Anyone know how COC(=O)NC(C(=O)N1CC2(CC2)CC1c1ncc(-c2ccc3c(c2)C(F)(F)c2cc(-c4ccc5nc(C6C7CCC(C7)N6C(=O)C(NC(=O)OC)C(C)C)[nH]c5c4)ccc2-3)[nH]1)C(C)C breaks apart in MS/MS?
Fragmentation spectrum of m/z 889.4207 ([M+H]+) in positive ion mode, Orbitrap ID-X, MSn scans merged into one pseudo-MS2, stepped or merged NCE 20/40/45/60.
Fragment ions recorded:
96.0806 100
130.0862 51 C6H12NO2+
68.0494 29
98.0601 26
385.1274 24
637.2718 23
480.1995 20
463.1742 15
715.3290 13
55.0542 10 C4H7+
94.0650 9
70.0650 6 C4H8N+
